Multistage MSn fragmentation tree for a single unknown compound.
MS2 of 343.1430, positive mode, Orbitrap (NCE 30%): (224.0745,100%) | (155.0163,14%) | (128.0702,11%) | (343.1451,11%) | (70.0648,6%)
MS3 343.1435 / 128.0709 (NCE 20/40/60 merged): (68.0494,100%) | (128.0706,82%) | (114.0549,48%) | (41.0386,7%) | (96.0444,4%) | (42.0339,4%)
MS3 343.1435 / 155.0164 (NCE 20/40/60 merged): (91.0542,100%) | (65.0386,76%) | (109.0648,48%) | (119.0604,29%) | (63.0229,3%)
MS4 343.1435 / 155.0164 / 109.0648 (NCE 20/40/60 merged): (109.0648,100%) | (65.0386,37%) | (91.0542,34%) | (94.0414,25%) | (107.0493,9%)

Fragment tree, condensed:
C14H23N4O4S+, minus C8H13N3O2S gives C6H10NO2+
C14H23N4O4S+, minus C7H16N4O2 gives C7H7O2S+
ADDUCT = [M+H]+
FORMULA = C14H22N4O4S
NAME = Tame
SMILES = COC(=O)C(CCCN=C(N)N)NS(=O)(=O)c1ccc(C)cc1
